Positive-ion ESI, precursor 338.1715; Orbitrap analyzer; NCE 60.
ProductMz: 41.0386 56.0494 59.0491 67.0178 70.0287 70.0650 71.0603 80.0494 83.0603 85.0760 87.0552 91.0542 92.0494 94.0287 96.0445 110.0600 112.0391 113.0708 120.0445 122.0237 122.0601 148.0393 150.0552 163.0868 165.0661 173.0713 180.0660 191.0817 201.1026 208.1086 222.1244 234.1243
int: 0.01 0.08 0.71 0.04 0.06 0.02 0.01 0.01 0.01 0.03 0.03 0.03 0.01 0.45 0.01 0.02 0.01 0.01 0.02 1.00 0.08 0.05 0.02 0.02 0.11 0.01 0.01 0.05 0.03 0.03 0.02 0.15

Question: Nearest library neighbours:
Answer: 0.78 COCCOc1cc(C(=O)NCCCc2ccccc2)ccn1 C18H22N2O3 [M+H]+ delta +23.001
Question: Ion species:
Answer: [M+H]+
Question: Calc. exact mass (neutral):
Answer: 337.1638
Question: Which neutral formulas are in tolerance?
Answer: C17H27N3S2 (-1.2 ppm), C16H23N3O5 (+1.3 ppm), C14H25F2N3O2S (+2.0 ppm), C17H19N7O (-2.6 ppm), C11H24ClF4N5 (-4.2 ppm); 18 CHNOPSFCl formulas within 5 ppm
Question: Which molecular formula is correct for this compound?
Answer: C16H23N3O5
Question: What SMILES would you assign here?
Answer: CCOC(=O)N1CCN(C(=O)c2ccnc(OCCOC)c2)CC1
